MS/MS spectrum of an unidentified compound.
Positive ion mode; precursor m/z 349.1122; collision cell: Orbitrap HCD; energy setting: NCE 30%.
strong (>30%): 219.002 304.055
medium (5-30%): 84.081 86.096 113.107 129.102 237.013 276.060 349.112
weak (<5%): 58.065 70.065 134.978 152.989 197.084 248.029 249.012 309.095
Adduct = [M+H]+
Precursor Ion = C16H18FN4O2S+
Fragments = 304.055 C14H11FN3O2S+, 276.060 C13H11FN3OS+, 219.002 C10H4FN2OS+, 129.102 C6H13N2O+, 113.107 C6H13N2+, 86.096 C5H12N+, 84.081 C5H10N+, 58.065 C3H8N+
Neutral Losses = C2H7N (dimethylamine or ethylamine) to 304.055
Diagnostic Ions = 58.065 = dimethyliminium
Formula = C16H17FN4O2S
Smiles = CN(C)CCCN(C(=O)c1ccno1)c1nc2ccc(F)cc2s1
